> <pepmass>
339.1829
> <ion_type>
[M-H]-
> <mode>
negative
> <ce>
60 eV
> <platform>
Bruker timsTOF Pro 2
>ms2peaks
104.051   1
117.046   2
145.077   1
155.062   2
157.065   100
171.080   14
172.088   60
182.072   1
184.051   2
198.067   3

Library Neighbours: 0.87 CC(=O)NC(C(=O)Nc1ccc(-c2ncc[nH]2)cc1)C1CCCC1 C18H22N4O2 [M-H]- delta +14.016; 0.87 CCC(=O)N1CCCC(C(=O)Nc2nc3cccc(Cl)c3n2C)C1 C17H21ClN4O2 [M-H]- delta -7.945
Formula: C19H24N4O2
Smiles: CCCC(=O)N1CCCC1C(=O)Nc1ccc(-c2ncc(C)[nH]2)cc1
